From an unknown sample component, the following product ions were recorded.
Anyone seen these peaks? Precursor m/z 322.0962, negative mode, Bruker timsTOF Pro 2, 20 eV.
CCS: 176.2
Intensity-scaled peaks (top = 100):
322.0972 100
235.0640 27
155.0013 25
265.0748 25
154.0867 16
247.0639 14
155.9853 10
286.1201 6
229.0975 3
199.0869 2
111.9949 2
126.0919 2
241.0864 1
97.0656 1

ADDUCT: [M-H]-
PRECURSOR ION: C15H17ClN3O3-
FORMULA: C15H18ClN3O3
RDBE: 8
GROUPS: amide, pyridine, pyrrolidine, aryl chloride
SMILES: Clc1cncc(C(=O)N2CC3COCCC3(C(=O)NC)C2)c1
